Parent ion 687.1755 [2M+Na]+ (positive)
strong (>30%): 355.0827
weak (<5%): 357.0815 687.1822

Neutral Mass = 332.0928
Formula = C17H17ClN2O3
Rdbe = 10
Instrument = Bruker timsTOF Pro 2
Collision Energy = 20 eV
Ccs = 256.6
